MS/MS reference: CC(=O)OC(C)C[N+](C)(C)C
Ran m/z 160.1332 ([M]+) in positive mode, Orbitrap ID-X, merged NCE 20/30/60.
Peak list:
peak ProductMz height annotation
1 101.059 100 C5H9O2+
2 43.018 71 C2H3O+
3 160.133 16 C8H18NO2+
4 60.081 4 C3H10N+
